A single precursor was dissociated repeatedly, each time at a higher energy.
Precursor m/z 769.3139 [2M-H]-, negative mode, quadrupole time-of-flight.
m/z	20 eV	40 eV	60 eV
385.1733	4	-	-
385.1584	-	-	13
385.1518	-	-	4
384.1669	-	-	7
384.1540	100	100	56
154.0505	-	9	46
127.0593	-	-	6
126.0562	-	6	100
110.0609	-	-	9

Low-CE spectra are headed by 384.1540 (C18H21F3N3O3-); high-CE spectra are headed by 126.0562 (C6H8NO2-).
Question: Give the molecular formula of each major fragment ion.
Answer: 384.1540 C18H21F3N3O3-, 154.0505 C7H8NO3-, 126.0562 C6H8NO2-
Question: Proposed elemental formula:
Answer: C18H22F3N3O3
Question: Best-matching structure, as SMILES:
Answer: C1CN(C(=O)CN2CCCC2C(=O)O)CCN1c1cccc(C(F)(F)F)c1
